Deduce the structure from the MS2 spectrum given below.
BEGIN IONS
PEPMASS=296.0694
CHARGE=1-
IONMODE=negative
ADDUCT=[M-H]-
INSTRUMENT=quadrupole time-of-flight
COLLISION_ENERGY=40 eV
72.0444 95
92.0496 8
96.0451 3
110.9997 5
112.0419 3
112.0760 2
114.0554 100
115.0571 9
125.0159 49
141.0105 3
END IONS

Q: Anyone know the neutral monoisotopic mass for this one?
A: 297.0768
Q: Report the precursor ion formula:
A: C14H15ClNO4-
Q: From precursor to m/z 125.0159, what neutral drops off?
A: C7H9NO4
Q: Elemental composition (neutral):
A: C14H16ClNO4
Q: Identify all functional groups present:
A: carboxylic acid, amide, benzene ring, aryl chloride
Q: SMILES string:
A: N(CC(=O)O)(C(=O)COCc1ccccc1Cl)C1CC1
